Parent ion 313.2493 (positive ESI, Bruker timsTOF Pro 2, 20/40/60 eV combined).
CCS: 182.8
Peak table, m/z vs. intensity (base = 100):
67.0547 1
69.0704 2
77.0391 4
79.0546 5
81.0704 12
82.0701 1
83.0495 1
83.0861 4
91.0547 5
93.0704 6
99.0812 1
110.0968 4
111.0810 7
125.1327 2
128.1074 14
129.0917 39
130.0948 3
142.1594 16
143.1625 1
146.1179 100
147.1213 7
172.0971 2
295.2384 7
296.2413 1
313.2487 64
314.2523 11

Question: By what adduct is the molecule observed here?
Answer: [M+H]+
Question: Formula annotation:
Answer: C17H32N2O3
Question: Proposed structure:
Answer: O=C(NCC1(CC)CCCCC1)NCC1(CO)CCOCC1
Question: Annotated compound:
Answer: 3-[(1-ethylcyclohexyl)methyl]-1-{[4-(hydroxymethyl)oxan-4-yl]methyl}urea
